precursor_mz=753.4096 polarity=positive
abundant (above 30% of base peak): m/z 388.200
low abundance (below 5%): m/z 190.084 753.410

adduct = [2M+Na]+
formula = C22H27N3O2
fragments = 388.200 C22H27N3NaO2+
smiles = C1CCCN(CC(=O)NC(c2cccc(C)c2)c2ccccn2)C(=O)CC1
instrument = Bruker timsTOF Pro 2
collision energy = stepped 20/40/60 eV
ccs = 272.1
